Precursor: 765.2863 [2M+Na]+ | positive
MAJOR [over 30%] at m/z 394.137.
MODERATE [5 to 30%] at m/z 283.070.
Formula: C19H21N3O5
Rdbe: 11
Instrument: Bruker timsTOF Pro 2
Collision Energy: 60 eV
Ccs: 269.1
